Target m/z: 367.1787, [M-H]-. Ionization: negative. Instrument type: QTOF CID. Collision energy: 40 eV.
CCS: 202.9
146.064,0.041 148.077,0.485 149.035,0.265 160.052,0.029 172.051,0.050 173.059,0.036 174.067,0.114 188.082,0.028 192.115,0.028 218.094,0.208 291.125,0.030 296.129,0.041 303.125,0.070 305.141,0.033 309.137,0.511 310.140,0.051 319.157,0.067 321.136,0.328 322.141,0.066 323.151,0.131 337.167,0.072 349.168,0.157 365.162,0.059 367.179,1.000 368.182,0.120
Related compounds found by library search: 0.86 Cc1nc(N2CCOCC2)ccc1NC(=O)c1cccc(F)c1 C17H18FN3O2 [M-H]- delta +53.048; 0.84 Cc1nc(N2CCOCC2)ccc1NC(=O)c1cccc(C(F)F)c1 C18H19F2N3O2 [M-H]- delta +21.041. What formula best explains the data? C20H24N4O3. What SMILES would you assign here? Cc1nc(N2CCOCC2)ccc1NC(=O)c1cccc(C(=O)N(C)C)c1. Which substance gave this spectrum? N1,N1-dimethyl-N3-[2-methyl-6-(morpholin-4-yl)pyridin-3-yl]benzene-1,3-dicarboxamide.
